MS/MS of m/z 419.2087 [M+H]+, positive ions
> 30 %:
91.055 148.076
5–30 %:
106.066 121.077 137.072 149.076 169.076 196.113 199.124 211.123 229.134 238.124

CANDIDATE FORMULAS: C21H35FO3S2 (+0.6 ppm), C24H26N4O3 (+2.2 ppm), C16H30N6O5S (+3.8 ppm), C14H36ClN6O2PS (-7.7 ppm); 124 CHNOPSFCl formulas within 10 ppm
FORMULA: C24H26N4O3
FRAGMENTS: 229.134 C14H17N2O+; 211.123 C14H15N2+; 196.113 C14H14N+; 169.076 C11H9N2+; 148.076 C9H10NO+; 137.072 C7H9N2O+; 121.077 C7H9N2+; 91.055 C7H7+
DIAGNOSTIC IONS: 91.055 = benzyl/tropylium
SMILES: CC(=O)Nc1cccc(CNC(=O)C2CCOC2c2ccnn2Cc2ccccc2)c1
NAME: (2S,3S)-2-(1-benzyl-1H-pyrazol-5-yl)-N-[(3-acetamidophenyl)methyl]oxolane-3-carboxamide
INSTRUMENT: Bruker timsTOF Pro 2
COLLISION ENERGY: 40 eV
CCS: 194.3
